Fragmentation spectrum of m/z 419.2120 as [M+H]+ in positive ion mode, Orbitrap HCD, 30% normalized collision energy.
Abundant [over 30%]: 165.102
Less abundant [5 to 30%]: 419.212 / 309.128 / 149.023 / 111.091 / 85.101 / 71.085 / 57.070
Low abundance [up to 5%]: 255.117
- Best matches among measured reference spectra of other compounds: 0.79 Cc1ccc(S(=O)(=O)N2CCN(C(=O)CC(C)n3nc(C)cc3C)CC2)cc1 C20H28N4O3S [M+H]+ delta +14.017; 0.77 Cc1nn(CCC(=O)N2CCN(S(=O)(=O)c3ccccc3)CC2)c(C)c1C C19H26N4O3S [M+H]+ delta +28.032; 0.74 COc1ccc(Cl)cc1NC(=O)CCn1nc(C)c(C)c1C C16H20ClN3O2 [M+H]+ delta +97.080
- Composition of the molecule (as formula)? C21H30N4O3S
- Write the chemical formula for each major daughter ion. 309.128 C15H21N2O3S+; 165.102 C9H13N2O+; 111.091 C6H11N2+
- Which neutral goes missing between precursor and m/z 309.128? C6H10N2
- Compute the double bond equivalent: 9
- Give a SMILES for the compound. Cc1ccc(S(=O)(=O)N2CCN(C(=O)CCn3nc(C)c(C)c3C)CC2)cc1C
